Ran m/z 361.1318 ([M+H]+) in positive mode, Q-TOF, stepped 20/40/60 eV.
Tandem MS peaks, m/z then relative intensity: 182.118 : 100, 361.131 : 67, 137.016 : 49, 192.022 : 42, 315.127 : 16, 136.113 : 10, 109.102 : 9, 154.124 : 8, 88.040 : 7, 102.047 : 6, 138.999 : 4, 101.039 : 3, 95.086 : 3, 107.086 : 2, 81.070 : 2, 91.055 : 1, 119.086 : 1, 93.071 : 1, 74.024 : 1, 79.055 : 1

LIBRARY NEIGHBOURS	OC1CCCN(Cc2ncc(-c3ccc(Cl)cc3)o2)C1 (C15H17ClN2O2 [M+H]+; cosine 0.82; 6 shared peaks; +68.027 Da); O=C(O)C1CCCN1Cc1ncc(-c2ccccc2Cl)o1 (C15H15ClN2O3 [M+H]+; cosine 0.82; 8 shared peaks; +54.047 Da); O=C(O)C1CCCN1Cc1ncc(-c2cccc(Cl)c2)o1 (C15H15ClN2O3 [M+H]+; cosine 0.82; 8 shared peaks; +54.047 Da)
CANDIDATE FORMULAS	C19H21ClN2O3 (+1.3 ppm), C12H23F2N2O6P (-4.6 ppm), C14H17N8O2P (+9.2 ppm), C15H16F4N4O2 (+10.0 ppm); 99 CHNOPSFCl formulas within 10 ppm
FORMULA	C19H21ClN2O3
PRECURSOR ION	C19H22ClN2O3+
FRAGMENTS	315.127 C18H20ClN2O+, 192.022 C10H7ClNO+, 182.118 C10H16NO2+
GROUPS	carboxylic acid; tertiary amine; benzene ring; pyrrolidine; aryl chloride
SMILES	O=C(O)C1CC2CCCCC2N1Cc1ncc(-c2cccc(Cl)c2)o1
